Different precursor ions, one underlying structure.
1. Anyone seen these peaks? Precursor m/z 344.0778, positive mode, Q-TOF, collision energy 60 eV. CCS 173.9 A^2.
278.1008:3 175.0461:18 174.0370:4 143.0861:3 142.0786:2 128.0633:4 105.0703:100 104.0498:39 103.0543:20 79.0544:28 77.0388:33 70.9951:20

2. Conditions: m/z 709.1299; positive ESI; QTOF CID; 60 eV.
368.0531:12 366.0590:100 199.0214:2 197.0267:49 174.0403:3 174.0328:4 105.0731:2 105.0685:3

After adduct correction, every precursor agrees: 343.0705 from 344.0778 as [M+H]+, 343.0703 from 709.1299 as [2M+Na]+.
Question: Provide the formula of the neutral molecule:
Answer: C18H17NO2S2
Question: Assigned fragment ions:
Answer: from the [M+H]+ precursor, 175.0461 C10H9NS+, 105.0703 C8H9+, 103.0543 C8H7+, 79.0544 C6H7+, 77.0388 C6H5+
Question: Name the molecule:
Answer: 4-{[(3-methylphenyl)methanesulfonyl]methyl}-2-phenyl-1,3-thiazole
Question: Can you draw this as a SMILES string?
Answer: c1ccccc1-c1nc(CS(=O)(=O)Cc2cccc(C)c2)cs1
